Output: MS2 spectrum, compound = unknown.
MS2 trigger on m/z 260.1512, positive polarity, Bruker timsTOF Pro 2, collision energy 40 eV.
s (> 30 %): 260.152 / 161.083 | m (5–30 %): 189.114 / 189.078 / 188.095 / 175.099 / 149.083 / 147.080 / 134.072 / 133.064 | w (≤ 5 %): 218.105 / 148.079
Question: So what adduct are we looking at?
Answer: [M+H]+
Question: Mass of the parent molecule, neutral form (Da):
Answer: 259.1433
Question: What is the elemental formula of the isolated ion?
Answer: C13H18N5O+
Question: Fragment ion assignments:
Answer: 188.095 C9H10N5+; 175.099 C9H11N4+; 161.083 C8H9N4+; 149.083 C7H9N4+; 134.072 C7H8N3+
Question: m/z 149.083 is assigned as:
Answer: C7H9N4+
Question: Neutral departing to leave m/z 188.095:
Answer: C4H8O
Question: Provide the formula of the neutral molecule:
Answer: C13H17N5O
Question: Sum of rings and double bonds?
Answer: 8
Question: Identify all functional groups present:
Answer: lactam; pyridine; piperazine; pyrazole
Question: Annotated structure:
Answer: CC1CN(c2ccnc3c2cnn3C)CC(=O)N1C
